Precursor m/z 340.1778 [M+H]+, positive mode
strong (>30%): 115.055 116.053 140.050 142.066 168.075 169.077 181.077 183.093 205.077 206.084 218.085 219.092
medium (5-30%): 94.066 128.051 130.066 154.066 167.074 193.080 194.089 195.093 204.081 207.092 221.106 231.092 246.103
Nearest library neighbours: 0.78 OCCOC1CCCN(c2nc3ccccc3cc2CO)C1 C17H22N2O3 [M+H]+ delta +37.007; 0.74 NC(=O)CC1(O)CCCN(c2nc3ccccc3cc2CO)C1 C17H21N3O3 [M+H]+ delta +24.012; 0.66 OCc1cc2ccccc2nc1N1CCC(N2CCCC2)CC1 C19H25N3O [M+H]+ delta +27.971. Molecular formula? C18H21N5O2. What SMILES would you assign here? COC1CN(c2nc3ccccc3cc2CO)CC1c1cn(C)nn1. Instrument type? Bruker timsTOF Pro 2. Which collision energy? 60 eV. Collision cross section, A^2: 178.6.
